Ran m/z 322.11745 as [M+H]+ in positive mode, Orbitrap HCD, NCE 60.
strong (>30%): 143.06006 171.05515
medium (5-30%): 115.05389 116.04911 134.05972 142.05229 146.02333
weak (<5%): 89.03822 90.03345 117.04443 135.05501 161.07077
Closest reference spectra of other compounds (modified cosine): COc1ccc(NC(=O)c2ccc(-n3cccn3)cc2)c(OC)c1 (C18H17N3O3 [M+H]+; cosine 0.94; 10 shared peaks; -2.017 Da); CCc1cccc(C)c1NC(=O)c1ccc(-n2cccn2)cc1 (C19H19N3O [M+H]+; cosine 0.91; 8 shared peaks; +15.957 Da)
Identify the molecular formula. C18H15N3O3
Any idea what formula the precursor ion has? C18H16N3O3+
Assign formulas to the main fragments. 171.05515 C10H7N2O+; 146.02333 C8H4NO2+; 143.06006 C9H7N2+
Identify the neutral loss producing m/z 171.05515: C8H9NO2
Elucidated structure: COC(=O)c1ccccc1NC(=O)c1ccc(-n2cccn2)cc1
So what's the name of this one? methyl 2-[4-(1H-pyrazol-1-yl)benzamido]benzoate
